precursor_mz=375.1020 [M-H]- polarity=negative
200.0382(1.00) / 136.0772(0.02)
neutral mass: 376.1093
formula: C18H20N2O5S
precursor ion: C18H19N2O5S-
fragments: 200.0382 C8H10NO3S-
smiles: c1nc(OC(C)C)ccc1S(=O)(=O)N1CCC(C(=O)O)c2ccccc21
name: 1-{[6-(propan-2-yloxy)pyridin-3-yl]sulfonyl}-1,2,3,4-tetrahydroquinoline-4-carboxylic acid
instrument: Bruker timsTOF Pro 2
collision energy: 20 eV
ccs: 256.9
